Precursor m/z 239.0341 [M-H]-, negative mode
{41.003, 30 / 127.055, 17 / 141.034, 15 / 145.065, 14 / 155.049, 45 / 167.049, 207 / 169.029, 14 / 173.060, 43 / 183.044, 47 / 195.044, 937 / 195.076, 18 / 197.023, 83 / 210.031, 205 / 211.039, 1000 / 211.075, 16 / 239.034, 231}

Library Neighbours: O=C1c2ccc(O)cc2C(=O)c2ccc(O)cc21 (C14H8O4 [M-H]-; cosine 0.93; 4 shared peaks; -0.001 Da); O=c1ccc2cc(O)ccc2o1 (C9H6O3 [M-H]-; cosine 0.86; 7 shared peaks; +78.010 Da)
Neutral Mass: 240.0423
Candidate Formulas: C9H17ClOS2 (+1.8 ppm), C12H10F2OS (-2.8 ppm), C5H7F3N6S (+3.7 ppm), C14H8O4 (-3.7 ppm), C6H10ClFN4O3 (-4.9 ppm); 13 CHNOPSFCl formulas within 5 ppm
Formula: C14H8O4
Fragments: 211.039 C13H7O3-; 210.031 C13H6O3-; 195.044 C13H7O2-; 183.044 C12H7O2-; 167.049 C12H7O-
Neutral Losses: CO (carbon monoxide) to 211.039
Class: Anthracenes
Np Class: Polyketides; Polycyclic aromatic polyketides; Anthraquinones and anthrones
Smiles: O=C1c2ccccc2C(=O)c2c(O)cc(O)cc21
Name: Xanthopurpurin
Main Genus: Rubia
Instrument: Orbitrap ID-X
Collision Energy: 60% (normalized)
